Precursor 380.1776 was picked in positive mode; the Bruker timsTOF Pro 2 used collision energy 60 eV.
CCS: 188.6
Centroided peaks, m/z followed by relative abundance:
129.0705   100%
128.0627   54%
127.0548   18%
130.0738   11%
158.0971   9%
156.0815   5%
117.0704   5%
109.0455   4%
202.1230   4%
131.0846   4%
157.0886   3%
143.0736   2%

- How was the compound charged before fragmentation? [M+H]+
- Neutral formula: C22H22FN3O2
- Annotated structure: Fc1cccc(Cc2noc(CN3CCOC4(CCc5ccccc54)C3)n2)c1
